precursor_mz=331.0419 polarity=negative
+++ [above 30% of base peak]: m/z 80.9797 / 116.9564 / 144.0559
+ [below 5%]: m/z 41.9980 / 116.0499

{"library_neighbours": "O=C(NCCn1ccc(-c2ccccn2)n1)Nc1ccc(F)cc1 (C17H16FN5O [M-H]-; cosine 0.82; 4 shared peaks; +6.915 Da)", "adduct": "[M-H]-", "candidate_formulas": "C13H9FN6O2S (0.0 ppm), C15H13ClN4OS (-2.1 ppm), C9H12ClF3N4O4 (-2.2 ppm), C17H14Cl2N2O (+2.6 ppm), C11H19F2O3PS2 (+3.2 ppm); 50 CHNOPSFCl formulas within 5 ppm", "formula": "C15H13ClN4OS", "fragments": "144.0559 C8H6N3-; 116.9564 C4H2ClS-; 80.9797 C4HS-", "smiles": "O=C(NCCn1ccc(-c2ccncc2)n1)c1ccc(Cl)s1", "instrument": "Orbitrap ID-X", "collision_energy": "NCE 60%"}
